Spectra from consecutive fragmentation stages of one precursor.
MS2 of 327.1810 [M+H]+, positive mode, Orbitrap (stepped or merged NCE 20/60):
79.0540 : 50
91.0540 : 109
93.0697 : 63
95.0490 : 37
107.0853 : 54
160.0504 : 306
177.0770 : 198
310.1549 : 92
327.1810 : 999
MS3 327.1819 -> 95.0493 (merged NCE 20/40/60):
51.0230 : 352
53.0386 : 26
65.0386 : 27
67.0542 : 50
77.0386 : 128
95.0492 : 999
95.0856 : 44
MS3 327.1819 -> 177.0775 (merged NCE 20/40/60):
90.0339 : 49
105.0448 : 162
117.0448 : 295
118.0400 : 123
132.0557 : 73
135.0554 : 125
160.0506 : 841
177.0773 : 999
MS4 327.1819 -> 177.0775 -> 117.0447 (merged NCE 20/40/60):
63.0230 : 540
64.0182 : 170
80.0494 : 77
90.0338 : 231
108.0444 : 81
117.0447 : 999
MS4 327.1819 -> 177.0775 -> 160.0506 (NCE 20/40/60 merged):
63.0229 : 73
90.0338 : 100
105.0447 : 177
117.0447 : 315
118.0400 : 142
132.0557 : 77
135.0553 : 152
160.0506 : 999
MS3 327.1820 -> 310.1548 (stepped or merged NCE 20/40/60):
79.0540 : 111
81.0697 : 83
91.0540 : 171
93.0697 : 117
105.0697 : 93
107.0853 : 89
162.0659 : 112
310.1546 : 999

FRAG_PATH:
C18H23N4O2+ -(C12H16N4O)-> C6H7O+
C18H23N4O2+ -(C10H14O)-> C8H9N4O+ -(CH4N2O)-> C7H5N2+
C18H23N4O2+ -(C10H14O)-> C8H9N4O+ -(H3N)-> C8H6N3O+
C18H23N4O2+ -(H3N)-> C18H20N3O2+
Question: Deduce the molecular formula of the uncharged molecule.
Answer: C18H22N4O2
Question: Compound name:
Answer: Peficitinib
Question: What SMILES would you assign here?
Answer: NC(=O)c1cnc2[nH]ccc2c1NC1C2CC3CC1CC(O)(C3)C2
